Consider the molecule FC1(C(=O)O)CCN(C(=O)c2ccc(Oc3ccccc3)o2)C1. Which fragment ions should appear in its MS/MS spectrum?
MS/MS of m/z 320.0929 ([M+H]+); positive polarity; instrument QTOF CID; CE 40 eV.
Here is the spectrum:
77.0387	19
88.0558	2
103.0544	10
131.0494	32
160.0414	2
187.0393	100
CCS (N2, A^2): 174.3
